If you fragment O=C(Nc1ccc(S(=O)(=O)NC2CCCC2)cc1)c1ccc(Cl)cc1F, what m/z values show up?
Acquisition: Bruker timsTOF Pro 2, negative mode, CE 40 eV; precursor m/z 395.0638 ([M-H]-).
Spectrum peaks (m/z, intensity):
108.9854[16.5%] C6H2Cl-
128.9916[62.4%] C6H3ClF-
133.0409[5.2%]
197.0031[3.0%] C7H5N2O3S-
199.0869[3.6%]
201.1030[15.0%]
222.0583[7.6%]
228.0203[3.7%] C13H7ClNO-
247.0196[7.3%]
265.0654[100.0%] C12H13N2O3S-
Collision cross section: 196.9
